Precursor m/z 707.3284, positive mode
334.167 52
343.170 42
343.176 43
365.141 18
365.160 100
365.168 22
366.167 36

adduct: [2M+Na]+
neutral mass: 342.1692
formula: C18H22N4O3
instrument: Bruker timsTOF Pro 2
collision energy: 40 eV
ccs: 241.6
